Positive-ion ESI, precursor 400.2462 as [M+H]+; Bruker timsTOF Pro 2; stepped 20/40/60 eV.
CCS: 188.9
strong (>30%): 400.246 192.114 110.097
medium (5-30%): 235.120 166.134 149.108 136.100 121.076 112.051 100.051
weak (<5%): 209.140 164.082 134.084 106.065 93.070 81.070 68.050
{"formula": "C20H29N7O2", "precursor_ion": "C20H30N7O2+", "groups": "urea, pyridine, pyrrolidine", "smiles": "CN(C)c1ccc(CCNC(=O)N2CCC(C3CC3)C2c2n[nH]c(=O)n2C)cn1"}
